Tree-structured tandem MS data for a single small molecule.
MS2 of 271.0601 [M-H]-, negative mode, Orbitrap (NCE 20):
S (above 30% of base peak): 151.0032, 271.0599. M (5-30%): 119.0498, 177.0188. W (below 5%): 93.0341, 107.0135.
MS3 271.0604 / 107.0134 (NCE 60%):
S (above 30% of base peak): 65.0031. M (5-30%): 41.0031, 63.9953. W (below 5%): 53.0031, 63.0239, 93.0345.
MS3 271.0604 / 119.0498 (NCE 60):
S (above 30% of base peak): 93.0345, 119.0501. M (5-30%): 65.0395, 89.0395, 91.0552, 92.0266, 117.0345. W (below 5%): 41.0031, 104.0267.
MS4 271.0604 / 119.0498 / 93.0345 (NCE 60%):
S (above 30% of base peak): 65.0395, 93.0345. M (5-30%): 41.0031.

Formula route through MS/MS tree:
C15H11O5-, minus C9H8O3 gives C6H3O2-
C15H11O5-, minus C7H4O4 gives C8H7O-, minus C2H2 gives C6H5O-
1. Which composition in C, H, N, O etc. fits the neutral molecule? C15H12O5
2. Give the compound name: naringenin
3. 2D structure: c1(O)ccc(C2CC(=O)c3c(O)cc(O)cc3O2)cc1
4. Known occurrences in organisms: Solanum lycopersicum, Prunus persica, Prunus avium, Helichrysum arenarium and others
